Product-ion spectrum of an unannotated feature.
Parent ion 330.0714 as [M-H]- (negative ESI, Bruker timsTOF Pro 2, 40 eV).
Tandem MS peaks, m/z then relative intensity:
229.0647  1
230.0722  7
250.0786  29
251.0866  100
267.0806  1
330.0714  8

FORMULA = C16H14FN3O2S
SMILES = O=S(C)(=O)c1ccc2ncnc(Nc3ccc(F)c(C)c3)c2c1
